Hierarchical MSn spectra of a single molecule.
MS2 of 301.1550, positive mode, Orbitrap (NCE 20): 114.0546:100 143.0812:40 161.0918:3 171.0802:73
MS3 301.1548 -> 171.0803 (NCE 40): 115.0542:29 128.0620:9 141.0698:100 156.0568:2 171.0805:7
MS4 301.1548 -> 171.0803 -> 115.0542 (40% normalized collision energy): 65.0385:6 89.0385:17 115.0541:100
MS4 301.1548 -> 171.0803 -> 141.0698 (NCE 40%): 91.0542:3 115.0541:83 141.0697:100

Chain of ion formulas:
C17H21N2O3+ -(C5H10N2O2)-> C12H11O+ -(C3H4O)-> C9H7+
C17H21N2O3+ -(C5H10N2O2)-> C12H11O+ -(CH2O)-> C11H9+
{"adduct": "[M+H]+", "formula": "C17H20N2O3", "smiles": "c1cc2ccccc2c(CNC(=O)N2CCOCC2)c1OC"}
